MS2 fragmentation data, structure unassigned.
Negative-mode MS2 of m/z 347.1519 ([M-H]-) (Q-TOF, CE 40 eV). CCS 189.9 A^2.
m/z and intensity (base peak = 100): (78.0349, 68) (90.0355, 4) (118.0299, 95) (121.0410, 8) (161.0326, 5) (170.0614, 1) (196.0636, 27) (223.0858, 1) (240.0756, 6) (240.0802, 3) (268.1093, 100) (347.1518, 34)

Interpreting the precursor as [M-H]- gives M = 347.1519 + 1.0073, i.e. 348.1592 Da.
Of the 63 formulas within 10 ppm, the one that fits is C20H20N4O2 (+1.6 ppm, RDBE 13).
Explained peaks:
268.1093 C15H14N3O2-, loss of C5H5N
196.0636 C12H8N2O-, loss of C8H11N2O
121.0410 C6H5N2O-, loss of C14H14N2O
118.0299 C7H4NO-, loss of C13H15N3O
78.0349 C5H4N-, loss of C15H15N3O2
Bond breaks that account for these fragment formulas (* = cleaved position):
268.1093 *C(=O)Nc1cccc(C(=O)NCc2ccc(C)n2C)c1
196.0636 *c1cccc(NC(=O)c2cccnc2)c1
121.0410 *NC(=O)c1cccnc1
78.0349 *c1cccnc1
Taken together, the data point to Cc1ccc(CNC(=O)c2cccc(NC(=O)c3cccnc3)c2)n1C (C20H20N4O2).
